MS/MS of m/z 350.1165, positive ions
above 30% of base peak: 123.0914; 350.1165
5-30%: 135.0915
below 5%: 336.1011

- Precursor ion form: [M+H]+
- Theoretical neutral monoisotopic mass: 349.1096
- Which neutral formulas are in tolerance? C11H17ClF5N5 (-0.1 ppm), C16H19N3O4S (-1.2 ppm), C10H22Cl2FN5O3 (+2.4 ppm), C16H22ClF2NOS (+3.9 ppm), C22H14F3N (+4.0 ppm); 43 CHNOPSFCl formulas within 5 ppm
- What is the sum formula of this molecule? C16H19N3O4S
- What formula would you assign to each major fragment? 336.1011 C15H18N3O4S+; 135.0915 C8H11N2+; 123.0914 C7H11N2+
- How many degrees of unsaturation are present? 9
- Best-matching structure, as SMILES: COC(=O)c1ccc(S(=O)(=O)NCc2cnn3c2CCCC3)cc1
- Instrument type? Orbitrap ID-X
- Energy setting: NCE 20
